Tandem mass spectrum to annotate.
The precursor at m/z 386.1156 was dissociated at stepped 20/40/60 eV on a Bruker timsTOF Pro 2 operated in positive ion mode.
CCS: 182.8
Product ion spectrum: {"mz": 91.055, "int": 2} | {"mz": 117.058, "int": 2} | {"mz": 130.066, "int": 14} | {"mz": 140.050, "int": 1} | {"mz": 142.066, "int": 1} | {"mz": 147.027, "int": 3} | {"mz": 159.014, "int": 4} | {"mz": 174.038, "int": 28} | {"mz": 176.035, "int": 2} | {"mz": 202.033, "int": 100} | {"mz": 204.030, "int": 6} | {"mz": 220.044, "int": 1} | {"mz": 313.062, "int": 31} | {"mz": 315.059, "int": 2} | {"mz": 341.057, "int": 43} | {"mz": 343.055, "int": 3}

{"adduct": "[M+H]+", "formula": "C17H18F3N3O2S", "smiles": "c1cc(C)ccc1-c1nc(C(=O)N(CC(=O)N(C)C)CC(F)(F)F)cs1"}
